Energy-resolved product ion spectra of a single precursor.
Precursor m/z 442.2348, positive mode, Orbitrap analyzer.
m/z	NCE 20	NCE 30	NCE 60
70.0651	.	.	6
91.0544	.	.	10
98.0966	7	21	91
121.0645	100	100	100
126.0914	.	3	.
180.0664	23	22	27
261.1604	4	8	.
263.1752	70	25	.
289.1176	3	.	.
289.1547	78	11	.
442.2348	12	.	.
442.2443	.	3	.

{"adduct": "[M+H]+", "fragments": "289.1547 C16H21N2O3+, 263.1752 C15H23N2O2+, 121.0645 C8H9O+, 98.0966 C6H12N+", "formula": "C24H31N3O5", "smiles": "COc1cccc(CNC(=O)C2(C)CCCN(C(=O)Nc3cc(OC)cc(OC)c3)C2)c1", "name": "N1-(3,5-DIMETHOXYPHENYL)-N3-[(3-METHOXYPHENYL)METHYL]-3-METHYLPIPERIDINE-1,3-DICARBOXAMIDE"}
